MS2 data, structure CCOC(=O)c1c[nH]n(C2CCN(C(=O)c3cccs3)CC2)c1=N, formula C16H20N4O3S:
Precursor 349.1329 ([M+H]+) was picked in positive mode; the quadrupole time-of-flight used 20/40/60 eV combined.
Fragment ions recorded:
110.990;100%[C5H3OS+]  194.064;24%[C10H12NOS+]  349.133;20%[C16H21N4O3S+]  303.092;17%[C14H15N4O2S+]  110.035;5%[C4H4N3O+]  82.995;3%[C4H3S+]  140.017;2%[C6H6NOS+]
Ion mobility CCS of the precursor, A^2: 180.3
